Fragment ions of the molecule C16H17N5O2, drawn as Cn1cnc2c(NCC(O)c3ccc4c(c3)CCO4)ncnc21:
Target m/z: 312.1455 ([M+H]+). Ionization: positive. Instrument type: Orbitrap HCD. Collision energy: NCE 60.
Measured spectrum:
strong (>30%): 115.0538 [C9H7+] 117.0695 [C9H9+] 145.0644 [C10H9O+] 150.0771 [C6H8N5+] 265.1082 [C15H13N4O+]
medium (5-30%): 91.0538 [C7H7+] 108.0552 133.0506 [C6H5N4+] 133.0642 [C9H9O+] 155.0599 161.0831 174.0772 [C8H8N5+] 250.0850 267.1241 [C15H15N4O+] 277.1085 [C16H13N4O+] 294.1350 [C16H16N5O+]
